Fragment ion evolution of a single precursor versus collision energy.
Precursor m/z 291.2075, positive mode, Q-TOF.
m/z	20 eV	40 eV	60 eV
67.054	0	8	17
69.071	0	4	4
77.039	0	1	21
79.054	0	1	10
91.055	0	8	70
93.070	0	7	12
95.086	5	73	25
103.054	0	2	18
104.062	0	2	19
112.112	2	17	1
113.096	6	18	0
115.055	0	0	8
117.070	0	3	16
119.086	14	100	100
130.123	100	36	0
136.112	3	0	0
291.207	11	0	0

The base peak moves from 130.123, C7H16NO+, at the lowest energy to 119.086, C9H11+, at the highest.
- Name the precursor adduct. [M+H]+
- Deduce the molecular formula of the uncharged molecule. C17H26N2O2
- Top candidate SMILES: c1c(C)cc(C)cc1CNC(=O)NCC1CCCC(C)O1
